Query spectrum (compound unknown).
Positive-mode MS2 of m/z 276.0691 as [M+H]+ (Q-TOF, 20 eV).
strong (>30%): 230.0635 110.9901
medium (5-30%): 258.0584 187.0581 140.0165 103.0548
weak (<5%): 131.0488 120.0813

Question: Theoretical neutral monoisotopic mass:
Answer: 275.0616
Question: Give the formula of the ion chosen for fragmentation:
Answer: C14H14NO3S+
Question: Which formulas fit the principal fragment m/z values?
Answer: 258.0584 C14H12NO2S+, 230.0635 C13H12NOS+, 140.0165 C6H6NOS+, 131.0488 C9H7O+, 110.9901 C5H3OS+, 103.0548 C8H7+
Question: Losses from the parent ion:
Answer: H2O (water) to 258.0584, CH2O2 (formic acid (or H2O + CO)) to 230.0635
Question: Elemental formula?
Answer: C14H13NO3S
Question: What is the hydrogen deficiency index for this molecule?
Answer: 9
Question: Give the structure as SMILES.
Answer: O=C(NCC(C(=O)O)c1ccccc1)c1cccs1
